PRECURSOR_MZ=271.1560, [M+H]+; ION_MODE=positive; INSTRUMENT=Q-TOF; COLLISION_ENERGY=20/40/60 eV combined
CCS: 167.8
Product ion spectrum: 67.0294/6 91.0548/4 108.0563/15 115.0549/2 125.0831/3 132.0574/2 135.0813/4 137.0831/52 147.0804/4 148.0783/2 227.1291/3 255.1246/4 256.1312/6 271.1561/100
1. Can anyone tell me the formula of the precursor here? C15H19N4O+
2. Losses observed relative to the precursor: CH3 (a methyl radical) to 256.1312
3. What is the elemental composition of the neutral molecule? C15H18N4O
4. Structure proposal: COc1ccc2c(c1)CN(c1cc(C)nc(N)n1)CC2
